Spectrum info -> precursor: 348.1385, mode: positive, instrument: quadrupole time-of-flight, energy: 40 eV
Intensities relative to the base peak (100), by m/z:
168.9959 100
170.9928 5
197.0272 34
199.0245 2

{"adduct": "[M+H]+", "fragments": "197.0272 C9H9O3S+, 168.9959 C7H5O3S+", "formula": "C17H21N3O3S", "rdbe": "9", "smiles": "CCS(=O)(=O)c1ccccc1C(=O)N1CCCC(n2cccn2)C1", "name": "1-[2-(ethanesulfonyl)benzoyl]-3-(1H-pyrazol-1-yl)piperidine"}
